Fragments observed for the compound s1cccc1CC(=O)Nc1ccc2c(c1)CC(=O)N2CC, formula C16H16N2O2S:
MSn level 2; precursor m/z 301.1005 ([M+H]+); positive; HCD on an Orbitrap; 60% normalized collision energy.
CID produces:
55.0539 | 4 / 65.0382 | 44 / 79.0208 | 4 / 97.0103 | 88 / 99.0259 | 86
106.0648 | 5 / 119.0600 | 8 / 132.0441 | 5 / 147.0551 | 39 / 148.0628 | 9
148.0756 | 9 / 149.0705 | 8 / 149.1073 | 7 / 160.0755 | 6 / 161.0708 | 4
175.0504 | 9 / 175.0866 | 100 / 176.0944 | 8 / 177.1023 | 23 / 203.0814 | 11
